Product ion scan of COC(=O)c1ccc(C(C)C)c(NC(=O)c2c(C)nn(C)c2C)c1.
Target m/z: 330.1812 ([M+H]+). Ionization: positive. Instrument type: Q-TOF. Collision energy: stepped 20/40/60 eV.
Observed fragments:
strong (>30%): 137.0715 [C7H9N2O+] 298.1556 [C17H20N3O2+]
medium (5-30%): 111.0920 [C6H11N2+] 288.1348 [C15H18N3O3+] 330.1817 [C18H24N3O3+]
